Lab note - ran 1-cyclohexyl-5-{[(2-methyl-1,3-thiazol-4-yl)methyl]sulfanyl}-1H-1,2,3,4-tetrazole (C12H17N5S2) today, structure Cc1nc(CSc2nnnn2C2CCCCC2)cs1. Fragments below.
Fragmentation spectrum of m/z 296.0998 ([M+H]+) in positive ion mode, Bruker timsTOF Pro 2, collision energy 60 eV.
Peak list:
Low, <5%: 114.018 | Mid, 5-30%: 100.022 [C4H6NS+]; 102.967; 113.029 [C5H7NS+]; 143.994 [C5H6NS2+] | High, >30%: 70.995; 76.951; 112.022 [C5H6NS+]
